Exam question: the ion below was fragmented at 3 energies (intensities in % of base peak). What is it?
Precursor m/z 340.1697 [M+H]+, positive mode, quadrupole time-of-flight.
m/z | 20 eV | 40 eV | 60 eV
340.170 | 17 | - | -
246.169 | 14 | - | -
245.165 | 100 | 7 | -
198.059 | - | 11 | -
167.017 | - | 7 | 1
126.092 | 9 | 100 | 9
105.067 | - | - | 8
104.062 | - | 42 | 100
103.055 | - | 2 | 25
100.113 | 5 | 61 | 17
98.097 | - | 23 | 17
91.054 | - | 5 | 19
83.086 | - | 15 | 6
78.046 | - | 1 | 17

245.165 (C15H21N2O+) rules the low-energy spectrum, and 104.062 (C8H8+) rules the high-energy one.
Q: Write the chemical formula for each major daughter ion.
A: 245.165 C15H21N2O+, 198.059 C9H12NO2S+, 126.092 C7H12NO+, 104.062 C8H8+, 103.055 C8H7+, 100.113 C6H14N+, 98.097 C6H12N+, 91.054 C7H7+
Q: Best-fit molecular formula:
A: C16H25N3O3S
Q: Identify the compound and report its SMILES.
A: CNS(=O)(=O)Cc1ccc(CNC(=O)N2CCCCCC2)cc1
